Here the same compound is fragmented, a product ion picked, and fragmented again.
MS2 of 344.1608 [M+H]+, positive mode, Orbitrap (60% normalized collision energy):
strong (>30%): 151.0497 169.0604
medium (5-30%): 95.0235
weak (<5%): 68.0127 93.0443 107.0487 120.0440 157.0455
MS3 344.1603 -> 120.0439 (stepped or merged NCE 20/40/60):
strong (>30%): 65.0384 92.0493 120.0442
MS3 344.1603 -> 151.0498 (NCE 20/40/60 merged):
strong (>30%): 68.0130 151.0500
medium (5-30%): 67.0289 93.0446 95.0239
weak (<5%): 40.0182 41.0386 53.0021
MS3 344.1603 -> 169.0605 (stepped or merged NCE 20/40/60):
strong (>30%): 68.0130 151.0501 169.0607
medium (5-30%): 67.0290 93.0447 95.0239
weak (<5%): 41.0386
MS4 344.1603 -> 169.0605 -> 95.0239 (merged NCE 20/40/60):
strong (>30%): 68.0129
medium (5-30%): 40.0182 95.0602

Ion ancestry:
C18H22N3O4+ -(C11H16N2O3)-> C7H6NO+
C18H22N3O4+ -(C11H15NO2)-> C7H7N2O2+
Q: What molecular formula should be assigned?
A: C18H21N3O4
Q: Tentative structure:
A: CCCCOC(=O)c1ccc(NC(=O)c2cc3n(n2)CCCO3)cc1
